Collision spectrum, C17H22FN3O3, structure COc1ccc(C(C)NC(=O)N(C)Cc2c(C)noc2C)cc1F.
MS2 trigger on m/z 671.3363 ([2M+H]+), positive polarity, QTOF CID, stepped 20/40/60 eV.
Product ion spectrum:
Product m/z & intensity & Ion \\
336.172 & 100 & C17H23FN3O3+ \\
153.072 & 84 & C9H10FO+ \\
110.060 & 10 & C6H8NO+ \\
239.119 & 6 & C12H16FN2O2+ \\
210.126 & 6 &  \\
184.112 & 3 &  \\
139.055 & 2 & C8H8FO+ \\
